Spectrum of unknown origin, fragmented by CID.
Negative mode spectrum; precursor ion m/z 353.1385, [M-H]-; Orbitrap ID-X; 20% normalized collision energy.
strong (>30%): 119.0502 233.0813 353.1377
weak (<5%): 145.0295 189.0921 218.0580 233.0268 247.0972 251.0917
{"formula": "C21H22O5", "smiles": "COc1cc(O)c(CC=C(C)C)c2c1C(=O)CC(c1ccc(O)cc1)O2", "name": "Isoxanthohumol(Sophora)", "main_genus": "Humulus"}
